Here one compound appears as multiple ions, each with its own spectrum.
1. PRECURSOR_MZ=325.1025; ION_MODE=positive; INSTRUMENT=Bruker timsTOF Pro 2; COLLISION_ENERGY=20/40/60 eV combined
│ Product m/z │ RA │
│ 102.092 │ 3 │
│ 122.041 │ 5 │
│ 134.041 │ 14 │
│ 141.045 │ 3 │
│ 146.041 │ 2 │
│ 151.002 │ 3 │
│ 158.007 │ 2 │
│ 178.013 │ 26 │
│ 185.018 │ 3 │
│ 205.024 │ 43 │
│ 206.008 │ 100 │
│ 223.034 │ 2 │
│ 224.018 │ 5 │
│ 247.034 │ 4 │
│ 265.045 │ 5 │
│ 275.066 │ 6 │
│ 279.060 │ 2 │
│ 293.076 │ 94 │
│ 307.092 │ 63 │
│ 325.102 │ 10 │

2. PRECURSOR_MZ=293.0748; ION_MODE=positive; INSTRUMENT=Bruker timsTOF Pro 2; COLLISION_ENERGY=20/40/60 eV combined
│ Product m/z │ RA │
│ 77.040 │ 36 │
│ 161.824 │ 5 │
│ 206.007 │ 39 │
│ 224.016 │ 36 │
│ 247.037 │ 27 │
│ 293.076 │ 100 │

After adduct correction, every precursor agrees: 324.0952 from 325.1025 as [M+H]+; 324.0937 from 293.0748 as [M+H-CH3OH]+.
formula	C15H17FN2O3S
fragments	from the [M+H-CH3OH]+ precursor, 206.007 C10H5FNOS+
smiles	COCCC(CO)NC(=O)c1csc(-c2ccccc2F)n1
